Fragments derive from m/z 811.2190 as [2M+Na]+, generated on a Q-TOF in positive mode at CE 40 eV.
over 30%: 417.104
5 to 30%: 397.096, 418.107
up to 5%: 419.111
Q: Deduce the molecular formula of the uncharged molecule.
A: C19H17F3N2O4
